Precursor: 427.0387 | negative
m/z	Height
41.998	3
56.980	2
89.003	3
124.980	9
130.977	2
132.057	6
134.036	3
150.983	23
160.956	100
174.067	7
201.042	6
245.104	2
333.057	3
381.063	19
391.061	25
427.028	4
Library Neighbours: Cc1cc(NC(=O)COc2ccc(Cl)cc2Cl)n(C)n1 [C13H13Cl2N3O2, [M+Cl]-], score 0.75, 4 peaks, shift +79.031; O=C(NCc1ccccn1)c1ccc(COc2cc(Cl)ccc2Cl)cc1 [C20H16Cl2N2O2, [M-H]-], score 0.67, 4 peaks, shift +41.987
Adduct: [M+Cl]-
Formula: C19H18Cl2N2O3
Fragments: 391.061 C19H17Cl2N2O3-; 333.057 C17H15Cl2N2O-; 160.956 C6H3Cl2O-; 124.980 C6H2ClO-; 41.998 CNO-
Smiles: O=C(COc1ccc(Cl)cc1Cl)Nc1cccc(N2CCCCC2=O)c1
Instrument: Orbitrap ID-X, MSn scans merged into one pseudo-MS2
Collision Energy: merged NCE 15/20/40/60
